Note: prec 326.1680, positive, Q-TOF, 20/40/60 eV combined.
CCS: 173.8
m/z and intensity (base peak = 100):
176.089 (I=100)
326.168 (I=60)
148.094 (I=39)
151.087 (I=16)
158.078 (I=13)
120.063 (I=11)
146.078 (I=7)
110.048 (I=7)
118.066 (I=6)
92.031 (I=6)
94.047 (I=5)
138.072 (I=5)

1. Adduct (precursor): [M+H]+
2. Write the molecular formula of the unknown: C16H21F2N3O2
3. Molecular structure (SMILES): CC1CN(C(=O)C2CCN(CC(F)F)CC2)c2cccnc2O1
